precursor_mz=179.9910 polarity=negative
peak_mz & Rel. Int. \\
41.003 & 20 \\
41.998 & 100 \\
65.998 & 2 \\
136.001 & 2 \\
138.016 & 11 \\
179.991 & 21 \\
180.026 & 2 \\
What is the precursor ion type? [M-H]-
Predicted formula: C5H2F3NO3
Structure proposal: C(=O)(O)c1cc(C(F)(F)F)no1
Which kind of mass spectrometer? Orbitrap ID-X
Energy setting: 15% (normalized)
